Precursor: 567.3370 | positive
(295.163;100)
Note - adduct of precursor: [2M+Na]+
Which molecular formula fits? C13H24N2O4
Instrument: Bruker timsTOF Pro 2
Energy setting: 20 eV
Collision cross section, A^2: 231.0
